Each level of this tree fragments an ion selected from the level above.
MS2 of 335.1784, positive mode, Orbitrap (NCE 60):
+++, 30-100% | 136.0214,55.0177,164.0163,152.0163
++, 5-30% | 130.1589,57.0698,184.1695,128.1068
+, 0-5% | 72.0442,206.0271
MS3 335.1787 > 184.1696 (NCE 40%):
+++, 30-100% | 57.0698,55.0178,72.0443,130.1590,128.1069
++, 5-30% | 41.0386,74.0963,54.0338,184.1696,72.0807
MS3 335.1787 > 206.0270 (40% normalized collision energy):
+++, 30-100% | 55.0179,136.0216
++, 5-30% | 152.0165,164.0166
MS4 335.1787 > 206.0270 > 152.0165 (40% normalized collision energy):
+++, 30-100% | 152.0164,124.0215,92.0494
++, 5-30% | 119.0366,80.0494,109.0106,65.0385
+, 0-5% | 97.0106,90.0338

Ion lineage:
C18H27N2O2S+ -(C7H5NOS)-> C11H22NO+
C18H27N2O2S+ -(C8H19N)-> C10H8NO2S+ -(C3H2O)-> C7H6NOS+
{"adduct": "[M+H]+", "formula": "C18H26N2O2S", "smiles": "CCCCN(CCCC)C(=O)CCn1c(=O)sc2ccccc21"}
